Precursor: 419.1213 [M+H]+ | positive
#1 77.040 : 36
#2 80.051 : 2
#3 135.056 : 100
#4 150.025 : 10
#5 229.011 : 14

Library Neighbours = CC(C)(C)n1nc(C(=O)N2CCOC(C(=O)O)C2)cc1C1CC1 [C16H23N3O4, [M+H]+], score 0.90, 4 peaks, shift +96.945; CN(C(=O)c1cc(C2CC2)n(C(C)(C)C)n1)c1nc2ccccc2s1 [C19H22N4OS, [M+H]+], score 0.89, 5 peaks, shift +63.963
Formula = C19H22N4O3S2
Fragments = 150.025 C7H6N2S+; 135.056 C7H7N2O+; 77.040 C6H5+
Diagnostic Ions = 77.040 = phenyl
Smiles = CC(C)(C)n1nc(C(=O)Nc2nc3ccc(S(C)(=O)=O)cc3s2)cc1C1CC1
Instrument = Bruker timsTOF Pro 2
Collision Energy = 60 eV
Ccs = 209.7
